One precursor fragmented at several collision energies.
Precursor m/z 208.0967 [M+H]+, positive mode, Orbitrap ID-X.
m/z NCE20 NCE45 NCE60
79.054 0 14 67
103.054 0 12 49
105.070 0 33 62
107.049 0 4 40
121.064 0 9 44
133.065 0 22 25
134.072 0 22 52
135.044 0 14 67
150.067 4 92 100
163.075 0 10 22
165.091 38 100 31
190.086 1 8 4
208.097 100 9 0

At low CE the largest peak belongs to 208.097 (C11H14NO3+); by high CE, 150.067 (C9H10O2+) is largest.
Provide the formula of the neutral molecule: C11H13NO3. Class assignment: Organoheterocyclic compounds / Isoquinolines and derivatives. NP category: Alkaloids / Pseudoalkaloids. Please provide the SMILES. COc1cc2c(cc1OC)C(=O)NCC2. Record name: Corydaldine.
